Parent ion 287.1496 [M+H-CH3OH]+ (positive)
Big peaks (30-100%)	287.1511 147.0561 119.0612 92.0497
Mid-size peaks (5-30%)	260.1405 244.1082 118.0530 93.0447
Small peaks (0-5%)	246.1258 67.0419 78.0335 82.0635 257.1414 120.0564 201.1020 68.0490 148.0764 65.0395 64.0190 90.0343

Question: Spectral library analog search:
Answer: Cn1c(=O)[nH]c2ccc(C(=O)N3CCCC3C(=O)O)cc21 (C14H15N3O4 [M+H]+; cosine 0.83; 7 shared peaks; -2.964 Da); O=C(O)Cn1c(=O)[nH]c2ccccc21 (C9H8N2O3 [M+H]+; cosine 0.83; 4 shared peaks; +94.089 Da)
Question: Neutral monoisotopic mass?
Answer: 318.1692
Question: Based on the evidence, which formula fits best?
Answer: C16H22N4O3
Question: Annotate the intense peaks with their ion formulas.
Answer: 260.1405 C14H18N3O2+, 246.1258 C13H16N3O2+, 244.1082 C13H14N3O2+, 147.0561 C8H7N2O+, 119.0612 C7H7N2+, 118.0530 C7H6N2+, 93.0447 C5H5N2+, 92.0497 C6H6N+
Question: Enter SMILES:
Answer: CNC(=O)C1(COC)CCCN1C(=O)c1cnc(C2CC2)nc1
Question: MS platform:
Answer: Bruker timsTOF Pro 2
Question: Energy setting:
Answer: stepped 20/40/60 eV
Question: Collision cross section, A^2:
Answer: 168.9
